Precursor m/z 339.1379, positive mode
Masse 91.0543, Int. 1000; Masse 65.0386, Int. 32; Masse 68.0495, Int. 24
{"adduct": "[M+H]+", "formula": "C16H22N2O4S", "precursor_ion": "C16H23N2O4S+", "fragments": "91.0543 C7H7+; 65.0386 C5H5+", "diagnostic_ions": "91.0543 = benzyl/tropylium", "smiles": "O=C(C1CCCN1S(=O)(=O)Cc1ccccc1)N1CCOCC1", "instrument": "Bruker timsTOF Pro 2", "collision_energy": "60 eV", "ccs": "170.6"}
